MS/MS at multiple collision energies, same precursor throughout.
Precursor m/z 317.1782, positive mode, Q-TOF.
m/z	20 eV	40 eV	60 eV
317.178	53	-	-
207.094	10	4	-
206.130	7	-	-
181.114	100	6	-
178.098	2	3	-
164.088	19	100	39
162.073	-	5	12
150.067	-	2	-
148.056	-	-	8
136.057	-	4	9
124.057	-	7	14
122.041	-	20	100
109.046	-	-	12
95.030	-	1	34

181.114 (C10H14FN2+) is most intense at low collision energy but is overtaken by 122.041 (C7H5FN+) at high collision energy.
1. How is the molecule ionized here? [M+H]+
2. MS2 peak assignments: 181.114 C10H14FN2+, 164.088 C10H11FN+, 162.073 C10H9FN+, 124.057 C7H7FN+, 122.041 C7H5FN+, 109.046 C7H6F+, 95.030 C6H4F+
3. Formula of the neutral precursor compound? C17H21FN4O
4. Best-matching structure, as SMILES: N#CC1(CNC(=O)NC2CCN(c3ccccc3F)C2)CCC1
